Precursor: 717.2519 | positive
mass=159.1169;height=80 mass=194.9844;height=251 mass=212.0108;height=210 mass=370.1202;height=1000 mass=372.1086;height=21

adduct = [2M+Na]+
formula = C17H21N3O3S
precursor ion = C34H42N6NaO6S2+
fragments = 194.9844 C5H4N2NaO3S+, 159.1169 C12H15+
smiles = [nH]1ccnc1S(=O)(=O)CC(=O)NC(C)c1ccc2c(c1)CCCC2
instrument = Bruker timsTOF Pro 2
collision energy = 60 eV
ccs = 257.7
